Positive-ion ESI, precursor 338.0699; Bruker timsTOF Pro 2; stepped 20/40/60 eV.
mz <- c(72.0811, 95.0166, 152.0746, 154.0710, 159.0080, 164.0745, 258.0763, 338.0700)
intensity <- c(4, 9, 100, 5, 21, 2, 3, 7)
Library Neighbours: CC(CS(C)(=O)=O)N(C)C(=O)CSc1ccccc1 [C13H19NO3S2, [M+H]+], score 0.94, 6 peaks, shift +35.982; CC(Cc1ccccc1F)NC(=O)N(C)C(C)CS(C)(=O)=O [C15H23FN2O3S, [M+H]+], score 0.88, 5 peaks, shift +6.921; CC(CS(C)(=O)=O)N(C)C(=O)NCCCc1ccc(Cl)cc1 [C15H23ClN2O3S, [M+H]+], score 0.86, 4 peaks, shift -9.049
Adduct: [M+H]+
Neutral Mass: 337.0618
Candidate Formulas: C15H15NO6S (+1.8 ppm), C13H17F2NO3S2 (+2.5 ppm), C9H16N5O5PS (+4.9 ppm), C10H13F2N5O4S (-8.9 ppm); 95 CHNOPSFCl formulas within 10 ppm
Formula: C13H17F2NO3S2
Precursor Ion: C13H18F2NO3S2+
Fragments: 258.0763 C12H14F2NOS+; 152.0746 C5H14NO2S+; 95.0166 C2H7O2S+; 72.0811 C4H10N+
Smiles: CC(CS(C)(=O)=O)N(C)C(=O)CSc1ccc(F)c(F)c1
